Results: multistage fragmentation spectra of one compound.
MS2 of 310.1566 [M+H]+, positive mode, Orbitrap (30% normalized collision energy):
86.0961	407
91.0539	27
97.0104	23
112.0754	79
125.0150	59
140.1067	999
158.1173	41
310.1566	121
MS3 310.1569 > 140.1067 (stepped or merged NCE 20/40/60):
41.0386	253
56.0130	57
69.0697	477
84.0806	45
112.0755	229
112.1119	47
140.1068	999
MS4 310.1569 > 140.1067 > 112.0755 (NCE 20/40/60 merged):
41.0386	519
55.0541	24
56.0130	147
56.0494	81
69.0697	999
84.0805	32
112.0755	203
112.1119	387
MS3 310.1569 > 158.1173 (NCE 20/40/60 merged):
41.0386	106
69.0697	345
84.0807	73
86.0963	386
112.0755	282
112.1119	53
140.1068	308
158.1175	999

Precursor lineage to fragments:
C17H25ClNO2+ -(C9H11ClO)-> C8H14NO+ -(C2H4)-> C6H10NO+
C17H25ClNO2+ -(C9H9Cl)-> C8H16NO2+
formula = C17H24ClNO2
smiles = O=C(CCOCCCc1ccc(Cl)cc1)N1CCCCC1
